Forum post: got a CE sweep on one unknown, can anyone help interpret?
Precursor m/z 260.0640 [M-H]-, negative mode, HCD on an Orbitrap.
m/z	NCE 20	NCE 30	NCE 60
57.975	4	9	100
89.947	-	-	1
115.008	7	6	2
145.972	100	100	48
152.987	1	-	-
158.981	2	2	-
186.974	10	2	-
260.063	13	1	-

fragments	186.974 C4H3N4OS2-; 145.972 C2H2N4S2-
formula	C8H15N5OS2
smiles	CCN(CC)C(=O)CSc1n[nH]c(=S)n1N
